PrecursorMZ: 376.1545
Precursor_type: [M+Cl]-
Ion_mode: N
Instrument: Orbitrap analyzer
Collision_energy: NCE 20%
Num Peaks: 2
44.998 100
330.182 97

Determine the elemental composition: C18H23N5O2. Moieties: amide; urea; benzene ring; piperidine; pyrazole. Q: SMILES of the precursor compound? CN(C(=O)C1CCCN(C(=O)Nc2ccccc2)C1)c1cnn(C)c1.
